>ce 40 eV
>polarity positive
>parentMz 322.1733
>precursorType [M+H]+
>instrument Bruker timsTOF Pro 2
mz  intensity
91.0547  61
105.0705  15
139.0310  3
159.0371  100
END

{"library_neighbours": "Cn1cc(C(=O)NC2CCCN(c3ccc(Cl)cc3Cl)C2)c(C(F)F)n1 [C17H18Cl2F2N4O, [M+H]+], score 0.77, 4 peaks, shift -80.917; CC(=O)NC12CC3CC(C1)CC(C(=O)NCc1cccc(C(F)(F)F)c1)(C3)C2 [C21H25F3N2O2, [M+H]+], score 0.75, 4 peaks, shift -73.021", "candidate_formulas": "C17H21F2N3O (+2.4 ppm), C15H26F2NO2P (-2.8 ppm), C14H28ClN3OS (+5.8 ppm), C20H20FN3 (+5.9 ppm); 24 CHNOPSFCl formulas within 10 ppm", "formula": "C17H21F2N3O", "fragments": "159.0371 C6H5F2N2O+, 91.0547 C7H7+", "diagnostic_ions": "91.0547 = benzyl/tropylium", "smiles": "CC(C)C(CNC(=O)c1ccn(CC(F)F)n1)c1ccccc1", "name": "1-(2,2-difluoroethyl)-N-(3-methyl-2-phenylbutyl)-1H-pyrazole-3-carboxamide"}
